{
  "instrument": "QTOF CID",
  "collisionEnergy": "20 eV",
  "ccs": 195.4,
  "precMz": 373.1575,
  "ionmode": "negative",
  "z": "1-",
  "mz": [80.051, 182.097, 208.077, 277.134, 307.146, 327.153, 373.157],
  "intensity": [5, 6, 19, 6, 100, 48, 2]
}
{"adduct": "[M+HCOO]-", "formula": "C19H21FN2O2", "neutral_losses": "CH2O2 (formic acid from the adduct) to 327.153", "smiles": "O=C(NC1CC1c1ccc2ccccc2c1)N1CCC(F)(CO)C1"}
